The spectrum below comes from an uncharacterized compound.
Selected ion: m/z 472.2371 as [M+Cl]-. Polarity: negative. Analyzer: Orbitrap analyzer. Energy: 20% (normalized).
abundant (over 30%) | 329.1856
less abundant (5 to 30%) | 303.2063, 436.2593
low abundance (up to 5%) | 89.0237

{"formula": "C26H35N3O3", "smiles": "Cc1ccc(NC(=O)Nc2cc(C3CC3C(=O)O)ccc2N(CC(C)C)CC(C)C)cc1", "name": "IDO-IN-4"}
